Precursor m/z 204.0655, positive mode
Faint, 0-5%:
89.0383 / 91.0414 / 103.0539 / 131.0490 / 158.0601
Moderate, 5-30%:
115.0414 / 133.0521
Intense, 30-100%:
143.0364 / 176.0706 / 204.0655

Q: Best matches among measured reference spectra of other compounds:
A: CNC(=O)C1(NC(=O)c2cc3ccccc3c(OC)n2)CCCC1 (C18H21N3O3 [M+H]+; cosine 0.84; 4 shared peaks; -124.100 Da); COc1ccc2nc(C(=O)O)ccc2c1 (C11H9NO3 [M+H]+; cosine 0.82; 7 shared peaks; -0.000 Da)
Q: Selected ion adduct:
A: [M+H]+
Q: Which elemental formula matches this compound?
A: C11H9NO3
Q: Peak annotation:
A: 176.0706 C10H10NO2+; 143.0364 C9H5NO+; 115.0414 C8H5N+
Q: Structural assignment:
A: COc1nc(C(=O)O)cc2ccccc12
Q: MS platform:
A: Orbitrap ID-X
Q: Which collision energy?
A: stepped or merged NCE 20/30/60
